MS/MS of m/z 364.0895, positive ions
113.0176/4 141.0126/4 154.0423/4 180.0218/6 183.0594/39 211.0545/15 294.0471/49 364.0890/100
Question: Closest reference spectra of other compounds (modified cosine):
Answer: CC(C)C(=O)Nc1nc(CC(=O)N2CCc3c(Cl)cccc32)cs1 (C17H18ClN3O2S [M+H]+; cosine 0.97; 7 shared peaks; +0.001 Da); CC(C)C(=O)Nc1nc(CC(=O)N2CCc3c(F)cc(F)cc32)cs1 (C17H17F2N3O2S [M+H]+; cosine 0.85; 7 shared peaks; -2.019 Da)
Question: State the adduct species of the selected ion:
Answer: [M+H]+
Question: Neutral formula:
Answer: C17H18ClN3O2S
Question: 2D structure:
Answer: CC(C)C(=O)Nc1nc(CC(=O)N2CCc3ccc(Cl)cc32)cs1
Question: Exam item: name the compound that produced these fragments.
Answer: N-{4-[2-(6-chloro-2,3-dihydro-1H-indol-1-yl)-2-oxoethyl]-1,3-thiazol-2-yl}-2-methylpropanamide
Question: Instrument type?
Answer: Bruker timsTOF Pro 2
Question: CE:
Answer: 20 eV
Question: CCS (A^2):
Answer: 191.3
